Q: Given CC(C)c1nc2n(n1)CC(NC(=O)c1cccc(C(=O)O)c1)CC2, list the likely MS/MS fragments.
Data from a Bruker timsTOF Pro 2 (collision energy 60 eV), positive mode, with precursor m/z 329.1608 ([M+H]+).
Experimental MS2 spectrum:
65.039 14
75.024 3
78.035 9
93.034 11
95.061 5
103.018 5
110.072 8
121.029 100
122.072 14
125.095 20
136.088 3
138.103 15
146.072 4
147.079 3
148.040 5
148.087 71
149.024 67
162.104 7
164.119 35
166.098 6
CCS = 186.0
